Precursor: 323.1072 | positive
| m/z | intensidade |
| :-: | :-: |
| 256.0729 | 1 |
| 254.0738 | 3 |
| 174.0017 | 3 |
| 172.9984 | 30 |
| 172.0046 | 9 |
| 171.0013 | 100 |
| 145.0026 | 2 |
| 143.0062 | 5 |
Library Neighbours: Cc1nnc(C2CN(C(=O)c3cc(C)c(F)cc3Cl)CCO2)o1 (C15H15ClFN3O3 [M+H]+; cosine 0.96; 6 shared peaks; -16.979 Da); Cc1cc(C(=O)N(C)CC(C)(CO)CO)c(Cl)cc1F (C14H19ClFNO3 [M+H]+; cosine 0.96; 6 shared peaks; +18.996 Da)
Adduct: [M+H]+
Candidate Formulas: C15H16ClFN4O (+0.8 ppm), C12H17ClF2N4O2 (-2.8 ppm), C13H15FN6OS (-4.0 ppm), C15H21ClF2OS (+9.2 ppm); 71 CHNOPSFCl formulas within 10 ppm
Formula: C15H16ClFN4O
Fragments: 171.0013 C8H5ClFO+, 143.0062 C7H5ClF+
Groups: amide; benzene ring; piperidine; aryl fluoride; aryl chloride
Smiles: Cc1ccc(C(=O)N2CCCC(n3ccnn3)C2)c(F)c1Cl
Instrument: Bruker timsTOF Pro 2
Collision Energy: 40 eV
Ccs: 172.8
